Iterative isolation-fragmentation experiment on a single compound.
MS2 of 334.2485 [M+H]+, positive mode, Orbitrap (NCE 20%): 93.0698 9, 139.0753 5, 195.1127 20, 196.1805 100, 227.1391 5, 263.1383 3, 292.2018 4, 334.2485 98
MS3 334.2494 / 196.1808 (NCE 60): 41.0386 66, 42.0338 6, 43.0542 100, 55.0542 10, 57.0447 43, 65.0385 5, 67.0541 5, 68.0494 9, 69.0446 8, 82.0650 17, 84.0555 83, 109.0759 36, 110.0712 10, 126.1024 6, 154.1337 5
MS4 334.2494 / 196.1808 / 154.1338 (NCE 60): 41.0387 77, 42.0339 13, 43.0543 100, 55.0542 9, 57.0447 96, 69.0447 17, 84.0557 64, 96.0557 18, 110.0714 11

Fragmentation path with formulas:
C19H32N3O2+, minus C8H10O2 gives C11H22N3+, minus C3H6 gives C8H16N3+
FORMULA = C19H31N3O2
SMILES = CC(C)CCn1ncc(NC(=O)C2CC23CCOCC3)c1C(C)C
